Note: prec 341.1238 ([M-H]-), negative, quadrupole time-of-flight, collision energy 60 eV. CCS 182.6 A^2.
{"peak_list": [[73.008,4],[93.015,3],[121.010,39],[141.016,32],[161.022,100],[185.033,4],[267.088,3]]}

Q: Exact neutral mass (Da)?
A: 342.1304
Q: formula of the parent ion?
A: C15H16F3N4O2-
Q: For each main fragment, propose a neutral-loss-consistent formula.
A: 161.022 C7H4F3O-; 141.016 C7H3F2O-; 121.010 C7H2FO-; 73.008 C6H-
Q: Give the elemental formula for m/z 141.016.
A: C7H3F2O-
Q: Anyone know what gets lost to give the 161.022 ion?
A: C8H12N4O
Q: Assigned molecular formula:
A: C15H17F3N4O2
Q: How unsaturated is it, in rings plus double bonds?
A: 8
Q: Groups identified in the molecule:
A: amide; benzene ring; trifluoromethyl
Q: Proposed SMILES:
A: FC(F)(F)c1ccc(OCC(=O)Nc2nc(C(C)C)nn2C)cc1
